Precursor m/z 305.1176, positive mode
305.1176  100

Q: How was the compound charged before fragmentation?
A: [M+H]+
Q: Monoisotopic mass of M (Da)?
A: 304.1099
Q: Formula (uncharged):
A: C20H16O3
Q: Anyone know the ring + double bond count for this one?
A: 13
Q: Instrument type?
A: Orbitrap ID-X
Q: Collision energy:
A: NCE 20
